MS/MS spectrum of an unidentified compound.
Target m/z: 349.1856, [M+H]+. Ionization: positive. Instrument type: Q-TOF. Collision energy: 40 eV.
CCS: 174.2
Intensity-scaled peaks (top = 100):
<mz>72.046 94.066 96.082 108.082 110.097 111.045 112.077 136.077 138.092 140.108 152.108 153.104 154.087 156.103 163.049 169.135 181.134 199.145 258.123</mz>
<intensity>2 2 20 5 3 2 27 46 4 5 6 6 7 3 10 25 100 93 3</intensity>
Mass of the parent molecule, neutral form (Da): 348.1773
Precursor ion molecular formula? C15H24F3N4O2+
Fragmentation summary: 199.145 C10H19N2O2+, 169.135 C9H17N2O+, 154.087 C8H12NO2+, 140.108 C8H14NO+, 112.077 C6H10NO+, 110.097 C7H12N+, 96.082 C6H10N+
Formula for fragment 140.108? C8H14NO+
Determine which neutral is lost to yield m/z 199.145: C5H5F3N2
Molecular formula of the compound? C15H23F3N4O2
double_bond_equivalents: 5
Groups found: amide, alcohol, tertiary amine, piperidine, imidazole, trifluoromethyl
Elucidated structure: CN(C)C(=O)CC1(O)CCCN(Cc2nccn2CC(F)(F)F)C1
